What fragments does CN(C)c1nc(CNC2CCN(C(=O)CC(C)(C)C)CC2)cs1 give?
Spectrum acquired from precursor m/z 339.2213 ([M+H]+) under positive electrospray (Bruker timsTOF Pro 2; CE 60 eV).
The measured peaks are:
[70.996,13] | [71.061,9] | [83.061,3] | [88.022,2] | [97.077,66] | [98.006,6] | [100.022,7] | [114.037,10] | [141.049,100]
